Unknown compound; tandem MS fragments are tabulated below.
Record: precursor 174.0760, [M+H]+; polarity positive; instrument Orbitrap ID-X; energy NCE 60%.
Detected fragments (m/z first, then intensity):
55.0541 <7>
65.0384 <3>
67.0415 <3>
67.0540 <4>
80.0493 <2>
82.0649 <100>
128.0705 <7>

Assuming [M+H]+, subtracting the adduct gives 174.0760 - 1.0073 = 173.0687 Da for the neutral.
Single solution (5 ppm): C7H11NO4, -0.5 ppm, RDBE 3.
Here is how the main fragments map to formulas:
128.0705 C6H10NO2+, loss of formic acid (or H2O + CO) (CH2O2)
82.0649 C5H8N+, loss of C2H4O4
67.0540 C5H7+, loss of C2H5NO4
55.0541 C4H7+, loss of C3H5NO4
Identify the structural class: Organic acids and derivatives > Carboxylic acids and derivatives > Amino acids, peptides, and analogues
This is trans-ACPD (C7H11NO4): NC1(C(=O)O)CCC(C(=O)O)C1
